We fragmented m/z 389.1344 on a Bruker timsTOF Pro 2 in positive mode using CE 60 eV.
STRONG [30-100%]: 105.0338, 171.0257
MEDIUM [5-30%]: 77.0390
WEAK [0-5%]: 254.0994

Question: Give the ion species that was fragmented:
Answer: [M+H]+
Question: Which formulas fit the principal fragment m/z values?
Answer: 171.0257 C8H5F2O2+; 105.0338 C7H5O+; 77.0390 C6H5+
Question: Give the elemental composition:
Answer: C17H22F2N2O4S
Question: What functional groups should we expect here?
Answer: tertiary amine; benzene ring; piperidine
Question: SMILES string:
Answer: O=S1(=O)CCN(C2CCN(Cc3cccc4c3OC(F)(F)O4)CC2)CC1
